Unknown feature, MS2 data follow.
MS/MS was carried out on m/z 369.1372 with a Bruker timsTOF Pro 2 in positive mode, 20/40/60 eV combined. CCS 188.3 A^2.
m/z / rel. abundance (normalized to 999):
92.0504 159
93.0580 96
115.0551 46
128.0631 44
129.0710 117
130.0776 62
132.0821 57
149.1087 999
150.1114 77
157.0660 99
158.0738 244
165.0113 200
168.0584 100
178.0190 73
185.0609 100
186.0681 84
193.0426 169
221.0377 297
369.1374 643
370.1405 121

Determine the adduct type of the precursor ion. [M+H]+
Any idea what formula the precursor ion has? C21H22ClN2O2+
Which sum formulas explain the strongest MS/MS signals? 193.0426 C11H10ClO+, 185.0609 C12H9O2+, 178.0190 C10H7ClO+, 165.0113 C9H6ClO+, 157.0660 C11H9O+, 129.0710 C10H9+, 93.0580 C6H7N+, 92.0504 C6H6N+
m/z 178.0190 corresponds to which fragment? C10H7ClO+
From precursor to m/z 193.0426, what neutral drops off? C10H12N2O
Provide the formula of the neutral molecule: C21H21ClN2O2
Ring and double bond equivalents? 12
Candidate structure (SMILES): O=C(C1CC12CCOc1ccc(Cl)cc12)N(Cc1ccccn1)C1CC1
